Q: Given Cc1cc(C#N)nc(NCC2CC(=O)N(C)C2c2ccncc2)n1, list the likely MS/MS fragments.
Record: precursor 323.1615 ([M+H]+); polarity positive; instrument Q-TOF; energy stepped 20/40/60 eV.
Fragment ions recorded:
strong (>30%): 323.162 [C17H19N6O+]
medium (5-30%): 80.050 [C5H6N+] 105.045 [C6H5N2+] 110.060 [C6H8NO+] 117.058 [C8H7N+] 120.072 130.065 [C9H8N+] 147.067 [C7H7N4+] 161.108 [C10H13N2+] 177.103 [C10H13N2O+] 189.103 [C11H13N2O+]
weak (<5%): 98.060 [C5H8NO+] 107.061 [C6H7N2+] 118.065 [C8H8N+] 119.069 122.084 [C7H10N2+] 132.078 146.060 [C9H8NO+] 158.061 [C10H8NO+] 173.079
